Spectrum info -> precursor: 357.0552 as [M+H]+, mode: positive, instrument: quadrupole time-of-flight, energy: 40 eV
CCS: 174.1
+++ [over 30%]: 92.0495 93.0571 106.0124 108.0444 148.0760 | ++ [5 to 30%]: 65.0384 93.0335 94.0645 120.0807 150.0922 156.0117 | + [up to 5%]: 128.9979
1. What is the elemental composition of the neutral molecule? C12H15F3N2O3S2
2. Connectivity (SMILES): CCC(=O)Nc1ccc(S(=O)(=O)NCCSC(F)(F)F)cc1
